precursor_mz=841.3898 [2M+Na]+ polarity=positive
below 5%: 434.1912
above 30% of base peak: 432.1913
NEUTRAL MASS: 409.2002
FORMULA: C23H27N3O4
INSTRUMENT: Bruker timsTOF Pro 2
COLLISION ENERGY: 60 eV
CCS: 288.0
